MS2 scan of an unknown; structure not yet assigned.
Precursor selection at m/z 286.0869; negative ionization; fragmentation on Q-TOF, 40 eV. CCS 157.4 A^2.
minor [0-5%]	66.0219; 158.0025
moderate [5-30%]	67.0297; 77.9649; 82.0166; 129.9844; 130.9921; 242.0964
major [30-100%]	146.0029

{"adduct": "[M-H]-", "precursor_ion": "C11H16N3O4S-", "fragments": "242.0964 C10H16N3O2S-; 146.0029 C3H4N3O2S-; 129.9844 C3H2N2O2S-; 77.9649 NO2S-; 67.0297 C3H3N2-", "neutral_losses": "CO2 (carbon dioxide) to 242.0964", "formula": "C11H17N3O4S", "groups": "carboxylic acid; sulfonamide; pyrrolidine; imidazole", "smiles": "C(=O)(O)C1(C(C)C)CCN(S(=O)(=O)c2c[nH]cn2)C1"}
